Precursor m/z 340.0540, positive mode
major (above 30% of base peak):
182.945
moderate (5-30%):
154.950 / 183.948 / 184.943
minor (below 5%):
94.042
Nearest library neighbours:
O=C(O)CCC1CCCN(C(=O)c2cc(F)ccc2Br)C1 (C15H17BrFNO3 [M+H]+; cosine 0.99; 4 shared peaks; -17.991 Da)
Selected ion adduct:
[M+H]+
Monoisotopic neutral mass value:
339.0470
Give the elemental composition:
C15H18BrNO3
Any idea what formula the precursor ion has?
C15H19BrNO3+
Calc. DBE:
7
Connectivity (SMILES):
O=C(O)CC1CCCN(C(=O)c2ccccc2Br)CC1
Name:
2-[1-(2-bromobenzoyl)azepan-4-yl]acetic acid
Instrument:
Bruker timsTOF Pro 2
Which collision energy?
40 eV
CCS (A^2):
164.6
